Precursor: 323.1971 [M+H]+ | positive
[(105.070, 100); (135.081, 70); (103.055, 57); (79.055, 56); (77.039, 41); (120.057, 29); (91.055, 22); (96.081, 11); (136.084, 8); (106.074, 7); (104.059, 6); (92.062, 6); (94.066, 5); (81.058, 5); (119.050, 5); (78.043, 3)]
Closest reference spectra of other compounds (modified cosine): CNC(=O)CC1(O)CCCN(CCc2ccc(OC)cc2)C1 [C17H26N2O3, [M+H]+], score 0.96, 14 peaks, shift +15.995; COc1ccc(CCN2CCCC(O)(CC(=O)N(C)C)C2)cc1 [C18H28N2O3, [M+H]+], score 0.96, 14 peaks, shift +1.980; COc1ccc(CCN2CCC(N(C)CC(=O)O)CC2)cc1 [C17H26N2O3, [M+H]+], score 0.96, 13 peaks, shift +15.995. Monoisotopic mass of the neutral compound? 322.1893. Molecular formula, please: C17H26N2O4. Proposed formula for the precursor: C17H27N2O4+. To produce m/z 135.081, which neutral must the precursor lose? C8H16N2O3. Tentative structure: COc1ccc(C(C)NC(=O)N2CC(OC)CC2(C)CO)cc1. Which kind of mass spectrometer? Bruker timsTOF Pro 2. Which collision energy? 60 eV. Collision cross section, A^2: 180.9.
